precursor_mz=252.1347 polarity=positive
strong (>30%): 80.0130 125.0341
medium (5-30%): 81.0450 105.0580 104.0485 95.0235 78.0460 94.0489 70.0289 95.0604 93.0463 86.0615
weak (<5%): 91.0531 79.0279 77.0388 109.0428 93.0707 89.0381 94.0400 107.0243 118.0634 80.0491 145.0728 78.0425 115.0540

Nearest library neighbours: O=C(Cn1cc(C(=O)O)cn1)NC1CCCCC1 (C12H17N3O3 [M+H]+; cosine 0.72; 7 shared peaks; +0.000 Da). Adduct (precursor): [M+H]+. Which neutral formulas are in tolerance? C12H17N3O3 (+1.7 ppm), C7H18ClN7O (+5.1 ppm), C10H14FN7 (-8.2 ppm), C12H20ClF2N (+8.7 ppm); 9 CHNOPSFCl formulas within 10 ppm. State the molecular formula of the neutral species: C12H17N3O3. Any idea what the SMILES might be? CCN(CC1CC1)C(=O)Cn1cc(C(=O)O)cn1. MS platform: Bruker timsTOF Pro 2. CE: 60 eV. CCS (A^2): 159.2.
